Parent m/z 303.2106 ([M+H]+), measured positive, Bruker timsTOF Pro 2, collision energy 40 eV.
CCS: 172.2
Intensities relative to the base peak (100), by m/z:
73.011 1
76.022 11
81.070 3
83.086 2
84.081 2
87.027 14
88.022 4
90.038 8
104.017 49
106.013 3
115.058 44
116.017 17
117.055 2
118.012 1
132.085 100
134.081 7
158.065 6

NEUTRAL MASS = 302.2028
PRECURSOR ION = C15H31N2O2S+
FORMULA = C15H30N2O2S
SMILES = CCOC(CCNC(=O)N1CCSCCC1C)C(C)C
